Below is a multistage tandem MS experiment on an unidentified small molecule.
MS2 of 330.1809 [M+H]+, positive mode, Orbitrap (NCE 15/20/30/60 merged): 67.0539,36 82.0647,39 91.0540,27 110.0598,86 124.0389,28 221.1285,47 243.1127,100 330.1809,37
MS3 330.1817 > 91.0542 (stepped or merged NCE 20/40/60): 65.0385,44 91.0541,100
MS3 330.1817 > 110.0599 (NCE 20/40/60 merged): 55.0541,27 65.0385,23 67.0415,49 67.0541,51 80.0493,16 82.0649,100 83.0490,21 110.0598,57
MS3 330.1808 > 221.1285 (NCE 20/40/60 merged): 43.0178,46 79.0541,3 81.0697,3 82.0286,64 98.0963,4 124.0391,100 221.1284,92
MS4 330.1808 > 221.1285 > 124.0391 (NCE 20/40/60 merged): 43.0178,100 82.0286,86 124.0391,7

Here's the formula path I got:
C18H24N3O3+ -(C11H17N3O3)-> C7H7+
C18H24N3O3+ -(C12H16N2O2)-> C6H8NO+
C18H24N3O3+ -(C6H7NO)-> C12H17N2O2+
FORMULA	C18H23N3O3
SMILES	c1cccc(CNC(=O)NCC(c2ccco2)N2CCOCC2)c1
